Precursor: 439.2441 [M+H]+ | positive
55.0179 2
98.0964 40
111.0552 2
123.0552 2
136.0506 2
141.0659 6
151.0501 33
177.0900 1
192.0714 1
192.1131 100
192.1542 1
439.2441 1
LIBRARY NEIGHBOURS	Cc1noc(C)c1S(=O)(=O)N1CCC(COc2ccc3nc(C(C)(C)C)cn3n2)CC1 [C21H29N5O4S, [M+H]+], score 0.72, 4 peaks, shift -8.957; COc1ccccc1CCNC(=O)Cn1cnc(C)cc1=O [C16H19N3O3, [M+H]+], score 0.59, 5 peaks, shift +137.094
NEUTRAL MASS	438.2379
FORMULA	C23H30N6O3
FRAGMENTS	192.1131 C10H14N3O+, 151.0501 C7H7N2O2+, 98.0964 C6H12N+
GROUPS	amide; piperidine; imidazole; pyrimidine
SMILES	Cc1cc(=O)n(CC(=O)N2CCC(COc3ccc4nc(C(C)(C)C)cn4n3)CC2)cn1
INSTRUMENT	Orbitrap ID-X
COLLISION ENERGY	NCE 45
